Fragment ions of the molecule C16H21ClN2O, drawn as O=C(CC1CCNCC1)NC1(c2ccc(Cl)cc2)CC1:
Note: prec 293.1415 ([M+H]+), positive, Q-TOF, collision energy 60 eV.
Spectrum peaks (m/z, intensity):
+++ [>30%] | 82.0662 [C5H8N+]	115.0551 [C9H7+]	116.0627 [C9H8+]
++ [5-30%] | 80.0509 [C5H6N+]	83.0503 [C5H7O+]
+ [<5%] | 89.0399 [C7H5+]	149.0159 [C9H6Cl+]	168.0588 [C9H11ClN+]
Collision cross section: 171.4
